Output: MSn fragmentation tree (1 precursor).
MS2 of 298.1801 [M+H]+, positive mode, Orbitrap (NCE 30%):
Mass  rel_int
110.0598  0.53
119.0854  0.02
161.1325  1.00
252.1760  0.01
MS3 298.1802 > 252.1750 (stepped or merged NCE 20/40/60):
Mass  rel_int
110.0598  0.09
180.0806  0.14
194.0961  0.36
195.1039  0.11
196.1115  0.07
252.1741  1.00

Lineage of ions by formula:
C19H24NO2+ -(CH2O2)-> C18H22N+
{"formula": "C19H23NO2", "class": "Prenol lipids / Monoterpenoids", "smiles": "CC(C)Cc1ccc(C(C)C(=O)OCc2ccccn2)cc1", "name": "ibuprofen piconol"}
